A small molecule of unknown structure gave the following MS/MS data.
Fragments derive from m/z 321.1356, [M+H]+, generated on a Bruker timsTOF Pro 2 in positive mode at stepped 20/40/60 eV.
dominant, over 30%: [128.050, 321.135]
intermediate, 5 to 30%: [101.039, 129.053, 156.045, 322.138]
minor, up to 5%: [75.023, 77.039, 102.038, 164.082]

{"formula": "C18H16N4O2", "name": "3-methyl-7-(quinoline-2-carbonyl)-3H,4H,5H,6H,7H,8H-pyrido[3,4-d]pyrimidin-4-one", "smiles": "c1ccc2ccc(C(=O)N3CCc4c(ncn(C)c4=O)C3)nc2c1"}
